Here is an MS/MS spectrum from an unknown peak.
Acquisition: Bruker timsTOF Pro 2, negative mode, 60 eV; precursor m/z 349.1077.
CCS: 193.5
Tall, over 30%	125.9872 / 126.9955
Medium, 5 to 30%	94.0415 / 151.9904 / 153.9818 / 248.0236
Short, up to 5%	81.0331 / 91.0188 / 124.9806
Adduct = [M-H]-
Neutral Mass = 350.1146
Precursor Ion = C16H18ClN4O3-
Fragments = 248.0236 C11H7ClN3O2-, 151.9904 C7H3ClNO-, 126.9955 C6H4ClO-, 94.0415 C4H4N3-
Formula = C16H19ClN4O3
Rdbe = 9
Groups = amide, phenol, tertiary amine, benzene ring, morpholine, pyrazole, aryl chloride
Smiles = c1cc(O)c(Cl)cc1C(=O)Nc1cnn(CCN2CCOCC2)c1
